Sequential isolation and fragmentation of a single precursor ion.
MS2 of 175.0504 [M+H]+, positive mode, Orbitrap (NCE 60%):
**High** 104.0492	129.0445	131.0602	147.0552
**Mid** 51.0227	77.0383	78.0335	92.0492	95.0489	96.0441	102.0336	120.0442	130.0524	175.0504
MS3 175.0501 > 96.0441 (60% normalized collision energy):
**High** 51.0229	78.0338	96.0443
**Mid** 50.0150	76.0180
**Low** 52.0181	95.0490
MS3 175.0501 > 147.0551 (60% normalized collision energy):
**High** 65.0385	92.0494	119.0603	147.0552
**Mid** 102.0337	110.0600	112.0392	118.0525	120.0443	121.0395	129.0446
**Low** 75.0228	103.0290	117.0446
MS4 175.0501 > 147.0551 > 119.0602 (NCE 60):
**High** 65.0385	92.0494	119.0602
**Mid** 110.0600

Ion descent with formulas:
C9H7N2O2+ -(CO)-> C8H7N2O+ -(CO)-> C7H7N2+
{"formula": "C9H6N2O2", "name": "1,5-Naphthyridine-3-carboxylic acid", "smiles": "c1nc2cccnc2cc1C(=O)O"}
